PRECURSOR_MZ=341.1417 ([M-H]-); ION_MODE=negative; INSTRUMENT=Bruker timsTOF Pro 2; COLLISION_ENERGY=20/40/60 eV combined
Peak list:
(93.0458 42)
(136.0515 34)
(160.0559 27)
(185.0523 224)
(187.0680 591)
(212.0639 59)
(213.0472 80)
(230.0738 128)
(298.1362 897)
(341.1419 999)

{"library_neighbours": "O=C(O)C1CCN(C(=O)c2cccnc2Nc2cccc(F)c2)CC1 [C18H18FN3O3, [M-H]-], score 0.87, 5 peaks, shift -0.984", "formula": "C18H19FN4O2", "smiles": "NC(=O)C1CCN(C(=O)c2cccnc2Nc2cccc(F)c2)CC1"}
